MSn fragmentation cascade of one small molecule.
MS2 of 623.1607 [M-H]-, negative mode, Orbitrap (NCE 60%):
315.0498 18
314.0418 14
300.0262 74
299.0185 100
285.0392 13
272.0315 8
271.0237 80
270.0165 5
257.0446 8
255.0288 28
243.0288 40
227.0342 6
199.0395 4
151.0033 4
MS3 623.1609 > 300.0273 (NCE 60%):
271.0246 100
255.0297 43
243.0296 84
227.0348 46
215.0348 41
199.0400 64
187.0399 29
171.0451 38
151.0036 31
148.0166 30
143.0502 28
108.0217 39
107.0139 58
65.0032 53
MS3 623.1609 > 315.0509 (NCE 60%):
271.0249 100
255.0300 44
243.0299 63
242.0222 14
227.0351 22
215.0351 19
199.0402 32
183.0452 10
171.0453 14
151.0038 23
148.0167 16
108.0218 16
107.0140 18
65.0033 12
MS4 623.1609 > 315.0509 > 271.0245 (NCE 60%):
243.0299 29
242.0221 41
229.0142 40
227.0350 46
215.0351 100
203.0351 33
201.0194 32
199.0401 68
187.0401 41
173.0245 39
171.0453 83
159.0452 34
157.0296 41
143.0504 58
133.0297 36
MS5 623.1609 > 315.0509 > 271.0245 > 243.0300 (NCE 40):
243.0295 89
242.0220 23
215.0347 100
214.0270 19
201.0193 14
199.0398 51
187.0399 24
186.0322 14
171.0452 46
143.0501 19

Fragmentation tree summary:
C28H31O16- -(C13H23O9)-> C15H8O7-
C28H31O16- -(C12H20O9)-> C16H11O7- -(C2H4O)-> C14H7O6- -(CO)-> C13H7O5-
Q: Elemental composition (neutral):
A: C28H32O16
Q: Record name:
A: Narcissoside
Q: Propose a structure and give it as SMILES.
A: COc1cc(-c2oc3cc(O)cc(O)c3c(=O)c2OC2OC(COC3OC(C)C(O)C(O)C3O)C(O)C(O)C2O)ccc1O
Q: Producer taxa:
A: Calendula officinalis, Ginkgo biloba, Artemisia capillaris, Nitraria retusa and others
